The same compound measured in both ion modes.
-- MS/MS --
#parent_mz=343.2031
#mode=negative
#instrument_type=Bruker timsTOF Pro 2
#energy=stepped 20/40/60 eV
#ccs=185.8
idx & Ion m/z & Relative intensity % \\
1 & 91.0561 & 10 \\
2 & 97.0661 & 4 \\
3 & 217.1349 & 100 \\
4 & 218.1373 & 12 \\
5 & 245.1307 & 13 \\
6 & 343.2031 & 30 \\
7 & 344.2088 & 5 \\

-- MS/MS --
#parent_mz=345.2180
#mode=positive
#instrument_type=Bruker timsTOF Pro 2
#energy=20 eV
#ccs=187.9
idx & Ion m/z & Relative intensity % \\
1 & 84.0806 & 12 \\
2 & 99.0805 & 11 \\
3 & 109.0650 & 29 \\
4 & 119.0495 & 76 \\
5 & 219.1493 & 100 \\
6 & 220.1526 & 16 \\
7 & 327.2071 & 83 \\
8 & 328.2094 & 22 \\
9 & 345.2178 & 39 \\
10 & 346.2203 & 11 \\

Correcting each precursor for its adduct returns 344.2104 from 343.2031 as [M-H]-, 344.2107 from 345.2180 as [M+H]+.
- What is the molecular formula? C20H28N2O3
- Which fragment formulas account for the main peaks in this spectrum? from the [M+H]+ precursor, 327.2071 C20H27N2O2+; 219.1493 C13H19N2O+; 119.0495 C8H7O+; 109.0650 C7H9O+; 84.0806 C5H10N+
- What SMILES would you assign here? Cc1ccccc1C(=O)NC1CCN(C(=O)C2(O)CCCCC2)CC1
- What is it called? N-[1-(1-hydroxycyclohexanecarbonyl)piperidin-4-yl]-2-methylbenzamide
